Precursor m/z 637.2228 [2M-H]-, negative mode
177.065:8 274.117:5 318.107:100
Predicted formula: C13H16F3N3O3. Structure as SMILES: CC(C)n1ncc(C(=O)N2CCC(C(=O)O)C2)c1C(F)(F)F. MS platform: Bruker timsTOF Pro 2. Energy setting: 40 eV. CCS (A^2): 232.2.
